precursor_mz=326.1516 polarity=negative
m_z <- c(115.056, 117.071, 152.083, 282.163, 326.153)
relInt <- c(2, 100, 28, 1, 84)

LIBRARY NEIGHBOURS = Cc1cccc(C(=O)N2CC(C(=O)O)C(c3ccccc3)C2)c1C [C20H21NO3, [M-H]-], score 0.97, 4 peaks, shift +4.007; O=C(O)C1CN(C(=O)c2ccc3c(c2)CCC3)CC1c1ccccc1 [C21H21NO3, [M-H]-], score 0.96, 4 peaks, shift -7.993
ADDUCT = [M-H]-
FORMULA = C18H21N3O3
FRAGMENTS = 152.083 C7H10N3O-, 117.071 C9H9-
SMILES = c1cc(C(=O)N2CC(C(=O)O)C(c3ccccc3)C2)nn1C(C)C
INSTRUMENT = Bruker timsTOF Pro 2
COLLISION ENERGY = 20/40/60 eV combined
CCS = 191.0
